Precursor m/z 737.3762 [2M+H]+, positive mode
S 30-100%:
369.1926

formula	C20H24N4O3
rdbe	11
instrument	Bruker timsTOF Pro 2
collision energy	20 eV
ccs	271.4
